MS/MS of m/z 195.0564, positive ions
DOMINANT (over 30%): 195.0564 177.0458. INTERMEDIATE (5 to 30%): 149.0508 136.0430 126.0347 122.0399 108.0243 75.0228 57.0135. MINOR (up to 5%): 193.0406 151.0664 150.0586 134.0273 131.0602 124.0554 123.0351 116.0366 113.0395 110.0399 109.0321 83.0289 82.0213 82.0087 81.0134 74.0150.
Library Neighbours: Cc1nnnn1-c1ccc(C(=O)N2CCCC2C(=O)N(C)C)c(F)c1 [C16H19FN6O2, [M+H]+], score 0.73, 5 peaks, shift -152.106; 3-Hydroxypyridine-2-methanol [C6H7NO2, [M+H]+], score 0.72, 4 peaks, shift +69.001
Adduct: [M+H]+
Formula: C9H7FN2O2
Groups: carboxylic acid, benzene ring, pyrazole, aryl fluoride
Smiles: Cn1ncc2ccc(F)c(C(=O)O)c21
Name: 6-fluoro-1-methyl-1H-indazole-7-carboxylic acid
Instrument: Orbitrap ID-X, MSn scans merged into one pseudo-MS2
Collision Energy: NCE 20/40/45/60 merged
